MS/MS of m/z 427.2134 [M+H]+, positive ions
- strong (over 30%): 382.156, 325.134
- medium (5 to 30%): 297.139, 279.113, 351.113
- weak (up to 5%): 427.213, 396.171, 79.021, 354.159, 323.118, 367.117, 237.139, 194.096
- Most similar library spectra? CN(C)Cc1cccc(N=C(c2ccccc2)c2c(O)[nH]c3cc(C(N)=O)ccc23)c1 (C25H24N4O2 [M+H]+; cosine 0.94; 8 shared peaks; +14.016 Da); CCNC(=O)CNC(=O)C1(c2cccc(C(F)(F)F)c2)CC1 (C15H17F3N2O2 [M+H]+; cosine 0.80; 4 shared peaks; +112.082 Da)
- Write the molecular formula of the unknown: C26H26N4O2
- The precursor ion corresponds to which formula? C26H27N4O2+
- Which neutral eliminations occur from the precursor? CH5N (methylamine) to 396.171, C2H7N (dimethylamine or ethylamine) to 382.156
- Compound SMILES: CNC(=O)c1ccc2c(C(=Nc3cccc(CN(C)C)c3)c3ccccc3)c(O)[nH]c2c1
- Structure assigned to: MEK inhibitor
- MS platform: Orbitrap ID-X
- Energy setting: 30% (normalized)
